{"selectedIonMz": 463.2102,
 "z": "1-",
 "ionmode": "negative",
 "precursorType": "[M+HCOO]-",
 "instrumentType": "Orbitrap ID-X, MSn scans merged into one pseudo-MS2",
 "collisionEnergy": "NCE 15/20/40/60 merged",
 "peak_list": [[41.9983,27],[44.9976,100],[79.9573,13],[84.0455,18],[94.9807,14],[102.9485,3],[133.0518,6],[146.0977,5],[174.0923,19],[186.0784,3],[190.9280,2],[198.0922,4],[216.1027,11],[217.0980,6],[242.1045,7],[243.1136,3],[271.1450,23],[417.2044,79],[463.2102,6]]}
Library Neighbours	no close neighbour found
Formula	C23H26N6O2
Fragments	417.2044 C23H25N6O2-; 271.1450 C16H19N2O2-; 174.0923 C11H12NO-; 84.0455 C4H6NO-; 41.9983 CNO-
Diagnostic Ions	41.9983 = cyanate
Smiles	O=C1CCCN1c1cc(C(=O)NC2CCN(c3nnc4ccccn34)CC2)ccc1C
Name	4-METHYL-3-(2-OXOPYRROLIDIN-1-YL)-N-(1-{[1,2,4]TRIAZOLO[4,3-A]PYRIDIN-3-YL}PIPERIDIN-4-YL)BENZAMIDE
